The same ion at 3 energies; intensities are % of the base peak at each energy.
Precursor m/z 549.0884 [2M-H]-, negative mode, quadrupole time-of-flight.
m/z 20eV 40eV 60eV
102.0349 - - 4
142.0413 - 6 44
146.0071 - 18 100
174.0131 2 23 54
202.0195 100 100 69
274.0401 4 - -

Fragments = 202.0195 C8H4N5S-
Formula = C11H9N5O2S
Smiles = O=C(O)CCSc1nc2ccccc2c2nnnn12
Name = 3-{[1,2,3,4]tetrazolo[1,5-c]quinazolin-5-ylsulfanyl}propanoic acid
